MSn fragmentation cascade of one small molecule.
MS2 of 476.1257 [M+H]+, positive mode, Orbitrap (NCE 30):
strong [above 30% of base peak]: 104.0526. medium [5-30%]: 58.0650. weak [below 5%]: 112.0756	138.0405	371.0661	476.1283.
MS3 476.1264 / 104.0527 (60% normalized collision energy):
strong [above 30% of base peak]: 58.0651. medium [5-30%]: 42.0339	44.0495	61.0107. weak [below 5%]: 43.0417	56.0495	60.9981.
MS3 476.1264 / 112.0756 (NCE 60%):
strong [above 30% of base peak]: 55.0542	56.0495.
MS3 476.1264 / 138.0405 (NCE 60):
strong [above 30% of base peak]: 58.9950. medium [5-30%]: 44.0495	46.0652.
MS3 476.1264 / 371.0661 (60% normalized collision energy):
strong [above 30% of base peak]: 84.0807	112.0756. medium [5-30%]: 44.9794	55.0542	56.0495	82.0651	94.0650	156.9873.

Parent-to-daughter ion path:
C20H31ClN3O2S3+, minus C16H21ClN2O2S2 gives C4H10NS+
C20H31ClN3O2S3+, minus C14H21ClN2OS3 gives C6H10NO+
C20H31ClN3O2S3+, minus C16H19ClN2O2S gives C4H12NS2+
C20H31ClN3O2S3+, minus C4H11NS gives C16H20ClN2O2S2+
formula: C20H30ClN3O2S3
name: 6H05
smiles: CN(C)CCSSCCNC(=O)C1CCN(C(=O)CSc2ccc(Cl)cc2)CC1
